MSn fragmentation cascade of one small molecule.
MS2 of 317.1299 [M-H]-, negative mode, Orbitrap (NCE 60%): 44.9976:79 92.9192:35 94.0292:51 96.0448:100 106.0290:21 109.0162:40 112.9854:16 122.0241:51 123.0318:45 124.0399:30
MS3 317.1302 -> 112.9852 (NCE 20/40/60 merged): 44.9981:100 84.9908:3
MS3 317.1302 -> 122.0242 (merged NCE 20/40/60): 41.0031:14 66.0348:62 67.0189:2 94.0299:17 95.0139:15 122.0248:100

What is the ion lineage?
C17H18FN2O3- -(C11H14FNO)-> C6H4NO2-
Formula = C17H19FN2O3
Smiles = CCOc1cn(C)c(C(=O)NCCc2ccc(F)cc2)cc1=O
